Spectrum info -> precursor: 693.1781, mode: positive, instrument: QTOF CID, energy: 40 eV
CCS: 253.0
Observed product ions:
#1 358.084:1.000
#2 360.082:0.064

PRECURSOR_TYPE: [2M+Na]+. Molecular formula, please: C15H17N3O4S.
